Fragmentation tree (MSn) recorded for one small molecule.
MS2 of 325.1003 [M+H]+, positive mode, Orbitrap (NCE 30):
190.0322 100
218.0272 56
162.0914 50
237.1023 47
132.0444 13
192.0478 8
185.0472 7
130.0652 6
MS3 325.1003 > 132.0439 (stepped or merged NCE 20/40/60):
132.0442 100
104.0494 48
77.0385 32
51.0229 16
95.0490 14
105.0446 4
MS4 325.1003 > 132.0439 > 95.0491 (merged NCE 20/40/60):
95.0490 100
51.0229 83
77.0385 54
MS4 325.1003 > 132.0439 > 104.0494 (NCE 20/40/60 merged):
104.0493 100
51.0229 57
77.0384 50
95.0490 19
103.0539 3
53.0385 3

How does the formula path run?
C18H17N2O2S+ -(C10H11NOS)-> C8H6NO+ -(CO)-> C7H6N+
{"formula": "C18H16N2O2S", "smiles": "Cc1ccc(N2C(=O)CCSC23C(=O)Nc2ccccc23)cc1"}
